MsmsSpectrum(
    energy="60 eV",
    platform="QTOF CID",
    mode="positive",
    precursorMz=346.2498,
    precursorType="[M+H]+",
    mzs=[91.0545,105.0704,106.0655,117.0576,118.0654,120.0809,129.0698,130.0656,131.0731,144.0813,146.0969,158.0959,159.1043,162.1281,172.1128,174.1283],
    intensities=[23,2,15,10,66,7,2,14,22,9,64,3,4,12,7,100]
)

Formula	C20H31N3O2
Smiles	O=C(NCc1ccccc1N1CCCCC1)NCC1CCCC(O)C1
Name	3-[(3-hydroxycyclohexyl)methyl]-1-{[2-(piperidin-1-yl)phenyl]methyl}urea
